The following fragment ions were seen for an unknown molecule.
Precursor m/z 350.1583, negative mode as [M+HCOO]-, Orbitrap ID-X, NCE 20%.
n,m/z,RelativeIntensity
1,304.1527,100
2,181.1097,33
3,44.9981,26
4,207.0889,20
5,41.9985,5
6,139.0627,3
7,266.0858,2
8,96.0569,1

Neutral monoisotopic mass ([M+HCOO]-): 350.1583 - 44.9982 = 305.1601 Da
We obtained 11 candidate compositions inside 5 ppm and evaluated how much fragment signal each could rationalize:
C13H19N7O2 +0.2 ppm, 99%
C13H27N3OS2 +1.8 ppm, 99%
C10H20FN7O3 -3.5 ppm, 88%
Tied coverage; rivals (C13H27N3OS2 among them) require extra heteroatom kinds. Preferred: C13H19N7O2, +0.2 ppm, RDBE 8.
Diagnostic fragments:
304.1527 C13H18N7O2-, loss of formic acid from the adduct (CH2O2)
207.0889 C9H11N4O2-, loss of C5H9N3O2
181.1097 C8H13N4O-, loss of C6H7N3O3
139.0627 C5H7N4O-, loss of C9H13N3O3
41.9985 CNO-, loss of C13H20N6O3; cyanate
Hence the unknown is c12nc(COC)nn1CC(NC(=O)Nc1cnn(C)c1)CC2, corresponding to C13H19N7O2.
